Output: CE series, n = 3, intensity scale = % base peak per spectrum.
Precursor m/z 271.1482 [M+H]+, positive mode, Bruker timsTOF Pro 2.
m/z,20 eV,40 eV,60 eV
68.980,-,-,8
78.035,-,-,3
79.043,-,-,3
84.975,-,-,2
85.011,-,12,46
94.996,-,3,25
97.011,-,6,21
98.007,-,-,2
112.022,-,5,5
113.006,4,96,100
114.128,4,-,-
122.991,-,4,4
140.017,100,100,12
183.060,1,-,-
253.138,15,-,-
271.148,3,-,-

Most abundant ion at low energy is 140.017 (C6H6NOS+); at high energy it is 113.006 (C5H5OS+).
Question: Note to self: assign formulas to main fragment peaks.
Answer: 253.138 C13H21N2OS+, 140.017 C6H6NOS+, 113.006 C5H5OS+, 97.011 C5H5S+, 94.996 C5H3S+, 85.011 C4H5S+
Question: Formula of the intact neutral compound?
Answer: C13H22N2O2S
Question: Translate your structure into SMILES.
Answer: CC(C)C(NCc1cc(C(N)=O)cs1)C(C)(C)O
Question: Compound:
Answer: 5-({[(3S)-2-hydroxy-2,4-dimethylpentan-3-yl]amino}methyl)thiophene-3-carboxamide
